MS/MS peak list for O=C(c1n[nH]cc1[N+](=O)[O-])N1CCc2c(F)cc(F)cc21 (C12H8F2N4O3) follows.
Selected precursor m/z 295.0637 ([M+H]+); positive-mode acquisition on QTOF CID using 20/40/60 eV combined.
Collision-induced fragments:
69.0088:3%
96.0200:7%
124.0153:2%
127.0353:5%
140.0095:100%
154.0465:23%
156.0624:53%
295.0647:57%
CCS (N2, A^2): 158.7
